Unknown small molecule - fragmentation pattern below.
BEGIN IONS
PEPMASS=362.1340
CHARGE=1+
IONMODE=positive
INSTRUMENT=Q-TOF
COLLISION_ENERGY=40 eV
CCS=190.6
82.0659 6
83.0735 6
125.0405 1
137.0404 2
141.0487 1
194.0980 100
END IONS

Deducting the [M+H]+ adduct from the precursor gives 362.1340 - 1.0073 = 361.1267 Da.
10 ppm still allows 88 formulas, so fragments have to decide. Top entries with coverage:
C11H20FN9S2 0.0 ppm, 100%
C17H19N3O6 -1.8 ppm, 100%
C18H20FN3O2S +1.9 ppm, 100%
C10H16FN9O5 +2.4 ppm, 100%
C10H19N9O4S -3.7 ppm, 100%
No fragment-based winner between C18H20FN3O2S and C17H19N3O6; C18H20FN3O2S is assigned (+1.9 ppm, RDBE 10).
What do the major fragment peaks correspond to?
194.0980 C11H13FNO+, loss of C7H8N2OS
83.0735 C5H9N+, loss of C13H12FN2O2S
82.0659 C5H8N+, loss of C13H13FN2O2S
Bond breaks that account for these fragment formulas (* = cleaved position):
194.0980 *CN1CCC(Oc2cccc(F)c2)C1
83.0735 *CN1CCC(*)C1
82.0659 *CN1CCC(*)C1
Identified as N-{4H,5H,6H-cyclopenta[d][1,3]thiazol-2-yl}-2-[3-(3-fluorophenoxy)pyrrolidin-1-yl]acetamide (C18H20FN3O2S); SMILES: O=C(CN1CCC(Oc2cccc(F)c2)C1)Nc1nc2c(s1)CCC2
